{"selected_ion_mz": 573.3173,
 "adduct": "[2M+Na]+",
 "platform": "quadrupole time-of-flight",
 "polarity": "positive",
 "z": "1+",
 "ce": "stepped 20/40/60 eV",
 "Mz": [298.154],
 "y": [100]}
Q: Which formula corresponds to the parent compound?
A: C15H21N3O2
Q: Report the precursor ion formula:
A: C30H42N6NaO4+
